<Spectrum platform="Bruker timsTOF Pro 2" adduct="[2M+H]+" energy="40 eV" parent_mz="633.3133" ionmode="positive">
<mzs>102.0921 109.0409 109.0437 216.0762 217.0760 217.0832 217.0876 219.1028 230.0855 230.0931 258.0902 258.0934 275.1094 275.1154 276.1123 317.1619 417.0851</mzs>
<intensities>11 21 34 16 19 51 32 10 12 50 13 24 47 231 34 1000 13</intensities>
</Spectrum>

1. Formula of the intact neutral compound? C16H20N4O3
2. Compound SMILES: CC(C)NC(=O)COc1ccc(NC(=O)c2cnn(C)c2)cc1
